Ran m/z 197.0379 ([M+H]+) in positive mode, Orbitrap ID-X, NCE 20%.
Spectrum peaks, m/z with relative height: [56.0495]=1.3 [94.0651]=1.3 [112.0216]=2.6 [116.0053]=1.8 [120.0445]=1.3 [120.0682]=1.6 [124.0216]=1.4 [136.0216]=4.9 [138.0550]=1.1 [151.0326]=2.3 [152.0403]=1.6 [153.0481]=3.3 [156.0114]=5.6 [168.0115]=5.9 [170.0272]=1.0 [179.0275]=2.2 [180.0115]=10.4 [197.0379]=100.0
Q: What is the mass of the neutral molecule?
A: 196.0306
Q: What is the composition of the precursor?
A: C8H9N2O2S+
Q: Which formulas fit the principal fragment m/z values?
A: 180.0115 C8H6NO2S+, 153.0481 C7H9N2S+, 136.0216 C7H6NS+
Q: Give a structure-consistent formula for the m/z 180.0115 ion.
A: C8H6NO2S+
Q: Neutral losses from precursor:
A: H3N (ammonia) to 180.0115; CO2 (carbon dioxide) to 153.0481
Q: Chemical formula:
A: C8H8N2O2S
Q: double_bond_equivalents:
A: 6
Q: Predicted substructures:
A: carboxylic acid, thiophene, pyrazole
Q: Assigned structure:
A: Cc1nn(C)c2sc(C(=O)O)cc12
